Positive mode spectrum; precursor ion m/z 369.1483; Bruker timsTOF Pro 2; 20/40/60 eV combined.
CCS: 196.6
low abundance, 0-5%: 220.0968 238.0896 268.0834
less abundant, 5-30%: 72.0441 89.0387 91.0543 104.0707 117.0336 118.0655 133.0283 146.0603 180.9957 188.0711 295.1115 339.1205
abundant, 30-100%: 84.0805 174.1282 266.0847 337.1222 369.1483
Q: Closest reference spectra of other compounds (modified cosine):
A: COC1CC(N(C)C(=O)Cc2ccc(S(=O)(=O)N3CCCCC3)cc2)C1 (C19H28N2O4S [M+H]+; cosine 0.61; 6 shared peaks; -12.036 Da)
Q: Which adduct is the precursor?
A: [M+H]+
Q: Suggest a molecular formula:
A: C17H24N2O5S
Q: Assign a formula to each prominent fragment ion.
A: 337.1222 C16H21N2O4S+, 295.1115 C14H19N2O3S+, 266.0847 C13H16NO3S+, 180.9957 C8H5O3S+, 146.0603 C9H8NO+, 117.0336 C8H5O+, 104.0707 C4H10NO2+, 84.0805 C5H10N+
Q: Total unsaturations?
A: 7
Q: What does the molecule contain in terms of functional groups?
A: ester, amide, methoxy, sulfonamide, benzene ring, piperidine
Q: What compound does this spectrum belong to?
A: methyl 3-{2-[4-(piperidine-1-sulfonyl)phenyl]acetamido}propanoate
Q: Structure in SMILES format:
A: COC(=O)CCNC(=O)Cc1ccc(S(=O)(=O)N2CCCCC2)cc1
